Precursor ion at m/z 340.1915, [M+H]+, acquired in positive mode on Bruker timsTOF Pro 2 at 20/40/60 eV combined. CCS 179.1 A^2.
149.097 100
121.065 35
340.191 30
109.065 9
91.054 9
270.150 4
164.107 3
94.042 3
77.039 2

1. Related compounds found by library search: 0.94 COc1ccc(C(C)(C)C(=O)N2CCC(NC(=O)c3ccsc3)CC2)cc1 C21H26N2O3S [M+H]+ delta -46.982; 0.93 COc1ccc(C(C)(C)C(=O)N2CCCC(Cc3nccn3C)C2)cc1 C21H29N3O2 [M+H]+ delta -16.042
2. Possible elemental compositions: C21H25NO3 (+2.3 ppm), C16H26ClN5O (+4.8 ppm), C11H29N7OS2 (-9.7 ppm); 31 CHNOPSFCl formulas within 10 ppm
3. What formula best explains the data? C21H25NO3
4. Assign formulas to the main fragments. 149.097 C10H13O+; 121.065 C8H9O+; 109.065 C7H9O+
5. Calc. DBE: 10
6. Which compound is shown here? 2-(4-methoxyphenyl)-2-methyl-1-(2-phenylmorpholin-4-yl)propan-1-one
7. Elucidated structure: COc1ccc(C(C)(C)C(=O)N2CCOC(c3ccccc3)C2)cc1
